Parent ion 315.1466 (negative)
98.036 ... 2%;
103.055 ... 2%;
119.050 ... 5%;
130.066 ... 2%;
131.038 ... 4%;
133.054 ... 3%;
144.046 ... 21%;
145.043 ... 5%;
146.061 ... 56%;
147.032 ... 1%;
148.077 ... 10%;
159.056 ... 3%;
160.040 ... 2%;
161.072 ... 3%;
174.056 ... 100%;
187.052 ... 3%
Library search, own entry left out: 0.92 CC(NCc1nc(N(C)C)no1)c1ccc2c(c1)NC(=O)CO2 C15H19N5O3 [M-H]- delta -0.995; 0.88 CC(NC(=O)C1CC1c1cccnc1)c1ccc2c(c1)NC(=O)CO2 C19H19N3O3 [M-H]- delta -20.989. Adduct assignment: [M-H]-. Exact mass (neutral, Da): 316.1535. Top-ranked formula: C16H20N4O3. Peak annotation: 174.056 C10H8NO2-; 148.077 C9H10NO-; 146.061 C9H8NO-; 144.046 C9H6NO-; 119.050 C8H7O-. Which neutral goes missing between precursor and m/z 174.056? C6H11N3O. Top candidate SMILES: CC(C)c1noc(CNC(C)c2ccc3c(c2)NC(=O)CO3)n1. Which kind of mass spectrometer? Bruker timsTOF Pro 2. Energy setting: 60 eV. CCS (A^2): 182.3.
